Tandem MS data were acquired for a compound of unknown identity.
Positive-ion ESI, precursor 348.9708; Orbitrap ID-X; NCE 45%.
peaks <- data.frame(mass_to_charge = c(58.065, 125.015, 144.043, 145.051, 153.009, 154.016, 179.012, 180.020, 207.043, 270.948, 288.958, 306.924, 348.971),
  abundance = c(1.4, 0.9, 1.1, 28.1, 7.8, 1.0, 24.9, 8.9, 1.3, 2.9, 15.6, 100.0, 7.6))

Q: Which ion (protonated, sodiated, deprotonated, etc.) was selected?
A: [M+H]+
Q: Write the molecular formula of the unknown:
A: C10H10ClIN4
Q: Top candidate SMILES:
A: CC(C)n1cc(-c2ccnc(Cl)n2)c(I)n1
